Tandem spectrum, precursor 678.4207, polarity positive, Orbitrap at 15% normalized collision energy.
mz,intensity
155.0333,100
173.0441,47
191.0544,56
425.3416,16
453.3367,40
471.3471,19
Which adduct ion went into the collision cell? [M+NH4]+. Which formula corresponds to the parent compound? C37H56O10. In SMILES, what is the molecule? COC(=O)C1OC(OC2CCC3(C)C(CCC4(C)C3CC=C3C5CC(C)(C)CCC5(C(=O)O)CCC34C)C2(C)C=O)C(O)C(O)C1O. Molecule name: gypsogenin-3-O-glucuronide.
